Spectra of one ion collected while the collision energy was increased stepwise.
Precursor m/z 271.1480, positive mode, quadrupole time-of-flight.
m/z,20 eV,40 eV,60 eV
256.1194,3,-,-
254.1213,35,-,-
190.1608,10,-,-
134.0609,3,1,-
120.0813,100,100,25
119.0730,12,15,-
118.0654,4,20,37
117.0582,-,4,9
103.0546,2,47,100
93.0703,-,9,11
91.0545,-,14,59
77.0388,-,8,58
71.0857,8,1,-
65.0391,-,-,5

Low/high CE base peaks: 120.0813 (C8H10N+) / 103.0546 (C8H7+).
The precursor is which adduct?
[M+H]+
Which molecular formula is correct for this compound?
C13H22N2O2S
Which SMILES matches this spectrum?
CCC(C)CS(=O)(=O)NCC(N)c1ccccc1
